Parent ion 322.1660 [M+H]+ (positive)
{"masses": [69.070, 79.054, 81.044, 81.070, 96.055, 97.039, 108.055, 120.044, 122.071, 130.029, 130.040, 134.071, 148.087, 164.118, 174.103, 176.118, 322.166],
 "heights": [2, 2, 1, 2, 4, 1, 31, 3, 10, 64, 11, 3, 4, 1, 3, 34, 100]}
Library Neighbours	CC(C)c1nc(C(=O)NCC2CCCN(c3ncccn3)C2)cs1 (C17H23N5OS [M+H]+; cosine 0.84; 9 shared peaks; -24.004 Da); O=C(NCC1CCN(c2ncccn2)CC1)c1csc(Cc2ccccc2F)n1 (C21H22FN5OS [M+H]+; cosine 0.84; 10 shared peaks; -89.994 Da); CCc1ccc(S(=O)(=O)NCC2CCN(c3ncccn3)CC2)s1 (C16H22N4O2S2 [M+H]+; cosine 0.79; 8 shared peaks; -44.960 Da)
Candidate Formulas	C14H24FNO6 (-0.1 ppm), C18H27NS2 (+0.7 ppm), C18H19N5O (-0.7 ppm), C12H24ClF4N3 (-2.4 ppm); 12 CHNOPSFCl formulas within 5 ppm
Formula	C18H19N5O
Fragments	176.118 C10H14N3+, 130.029 C8H4NO+, 122.071 C6H8N3+, 108.055 C5H6N3+, 96.055 C4H6N3+
Smiles	N#Cc1ccc(C(=O)NCC2CCN(c3ncccn3)CC2)cc1
Instrument	Orbitrap ID-X
Collision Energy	merged NCE 20/45/60
